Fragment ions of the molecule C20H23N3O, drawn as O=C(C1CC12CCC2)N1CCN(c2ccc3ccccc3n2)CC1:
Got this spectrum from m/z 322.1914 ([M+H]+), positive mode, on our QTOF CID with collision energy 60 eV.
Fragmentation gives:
65.038 | 2 (C5H5+)
70.065 | 3 (C4H8N+)
77.038 | 33 (C6H5+)
79.054 | 88 (C6H7+)
81.033 | 4 (C5H5O+)
81.070 | 34 (C6H9+)
101.039 | 3
109.066 | 2 (C7H9O+)
124.075 | 2 (C7H10NO+)
128.050 | 79 (C9H6N+)
144.081 | 14 (C10H10N+)
145.076 | 11 (C9H9N2+)
157.076 | 5 (C10H9N2+)
169.076 | 6 (C11H9N2+)
171.092 | 100 (C11H11N2+)
197.108 | 7 (C13H13N2+)
Collision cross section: 178.2
